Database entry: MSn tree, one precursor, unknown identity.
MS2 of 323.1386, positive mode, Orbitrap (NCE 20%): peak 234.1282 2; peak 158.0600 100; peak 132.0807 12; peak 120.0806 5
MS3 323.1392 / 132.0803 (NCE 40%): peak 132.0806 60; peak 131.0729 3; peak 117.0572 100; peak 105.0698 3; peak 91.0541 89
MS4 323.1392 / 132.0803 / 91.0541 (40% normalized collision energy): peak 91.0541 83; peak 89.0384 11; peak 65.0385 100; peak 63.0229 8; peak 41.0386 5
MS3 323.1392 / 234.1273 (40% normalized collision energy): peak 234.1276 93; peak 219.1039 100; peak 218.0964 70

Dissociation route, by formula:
C19H19N2O3+, minus C10H9NO3 gives C9H10N+, minus C2H3N gives C7H7+
Adduct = [M+H]+
Formula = C19H18N2O3
Name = EiM08-36801
Smiles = Cn1c(C(=O)NC(Cc2ccccc2)C(=O)O)cc2ccccc21
